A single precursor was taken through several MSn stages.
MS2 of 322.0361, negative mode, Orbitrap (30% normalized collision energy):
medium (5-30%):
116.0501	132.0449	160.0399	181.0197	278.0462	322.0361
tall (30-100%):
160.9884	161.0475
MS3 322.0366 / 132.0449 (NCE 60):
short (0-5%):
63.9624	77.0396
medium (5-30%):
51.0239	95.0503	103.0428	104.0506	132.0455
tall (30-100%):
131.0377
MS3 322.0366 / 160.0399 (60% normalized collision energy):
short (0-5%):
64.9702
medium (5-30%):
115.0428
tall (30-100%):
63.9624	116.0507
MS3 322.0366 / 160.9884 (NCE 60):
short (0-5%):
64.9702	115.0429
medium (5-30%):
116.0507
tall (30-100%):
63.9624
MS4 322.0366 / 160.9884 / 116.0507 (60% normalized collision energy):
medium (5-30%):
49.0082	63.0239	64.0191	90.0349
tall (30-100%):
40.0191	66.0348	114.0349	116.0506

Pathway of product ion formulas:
C12H11F3NO4S-, minus C4H5F3O3S gives C8H6NO-
C12H11F3NO4S-, minus C3H5F3O2S gives C9H6NO2-
ADDUCT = [M-H]-
FORMULA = C12H12F3NO4S
SMILES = c1cc(C(=O)O)cc2c1N(S(=O)(=O)CCC(F)(F)F)CC2
